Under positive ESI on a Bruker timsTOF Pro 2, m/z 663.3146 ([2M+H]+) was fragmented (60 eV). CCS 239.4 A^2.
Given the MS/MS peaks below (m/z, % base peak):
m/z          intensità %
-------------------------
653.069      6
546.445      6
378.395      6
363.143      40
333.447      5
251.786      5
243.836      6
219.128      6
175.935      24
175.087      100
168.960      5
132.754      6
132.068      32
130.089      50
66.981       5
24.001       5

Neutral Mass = 331.1532
Formula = C17H21N3O4
Fragments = 175.087 C10H11N2O+, 132.068 C8H8N2+
Smiles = COC(=O)NC(C(=O)Nc1cccc(-c2ncco2)c1C)C(C)C
